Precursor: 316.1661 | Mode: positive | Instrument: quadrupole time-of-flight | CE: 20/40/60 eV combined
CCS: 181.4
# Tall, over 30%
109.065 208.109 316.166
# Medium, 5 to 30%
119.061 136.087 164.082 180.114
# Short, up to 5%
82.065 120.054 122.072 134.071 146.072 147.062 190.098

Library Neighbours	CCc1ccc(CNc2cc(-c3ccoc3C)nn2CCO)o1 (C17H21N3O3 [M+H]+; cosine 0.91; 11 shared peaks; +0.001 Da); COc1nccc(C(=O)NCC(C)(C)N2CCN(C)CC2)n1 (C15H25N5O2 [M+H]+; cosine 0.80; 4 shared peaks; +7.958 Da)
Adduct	[M+H]+
Candidate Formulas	C10H27ClN5O2P (-0.8 ppm), C17H21N3O3 (+1.7 ppm), C11H23F2N3O5 (-5.6 ppm), C10H18FN9O2 (+6.6 ppm), C10H26N3O6P (+9.2 ppm); 34 CHNOPSFCl formulas within 10 ppm
Formula	C17H21N3O3
Fragments	208.109 C10H14N3O2+; 164.082 C8H10N3O+; 109.065 C7H9O+
Groups	alcohol, furan, pyrazole
Smiles	Cc1cc(CNc2cc(-c3ccoc3C)nn2CCO)c(C)o1
